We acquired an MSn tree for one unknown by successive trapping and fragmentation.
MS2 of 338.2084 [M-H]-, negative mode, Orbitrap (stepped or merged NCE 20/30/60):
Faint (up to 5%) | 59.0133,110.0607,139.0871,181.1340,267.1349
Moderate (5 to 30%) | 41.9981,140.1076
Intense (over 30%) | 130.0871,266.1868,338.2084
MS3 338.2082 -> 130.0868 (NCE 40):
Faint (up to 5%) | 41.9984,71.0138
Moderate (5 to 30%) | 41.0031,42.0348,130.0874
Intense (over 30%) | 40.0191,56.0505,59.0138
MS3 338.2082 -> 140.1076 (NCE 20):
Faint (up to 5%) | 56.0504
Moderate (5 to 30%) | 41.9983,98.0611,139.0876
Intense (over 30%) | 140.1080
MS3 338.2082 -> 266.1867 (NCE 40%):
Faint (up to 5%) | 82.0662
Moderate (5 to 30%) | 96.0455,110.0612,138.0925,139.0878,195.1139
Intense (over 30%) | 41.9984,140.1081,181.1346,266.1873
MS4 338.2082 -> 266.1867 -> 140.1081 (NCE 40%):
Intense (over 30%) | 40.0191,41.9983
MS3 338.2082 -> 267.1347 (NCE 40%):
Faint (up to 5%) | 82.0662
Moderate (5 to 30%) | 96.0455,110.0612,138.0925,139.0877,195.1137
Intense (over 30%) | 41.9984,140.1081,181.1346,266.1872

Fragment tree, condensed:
C17H28N3O4- -(C11H16N2O2)-> C6H12NO2-
C17H28N3O4- -(C9H14N2O3)-> C8H14NO-
C17H28N3O4- -(C3H4O2)-> C14H24N3O2- -(C6H10N2O)-> C8H14NO-
C17H28N3O4- -(C4H9N)-> C13H19N2O4-
Question: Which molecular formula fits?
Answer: C17H29N3O4
Question: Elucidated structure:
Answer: CC(C)N(CCC(=O)O)C(=O)C1CCCN(C(=O)N2CCCC2)C1
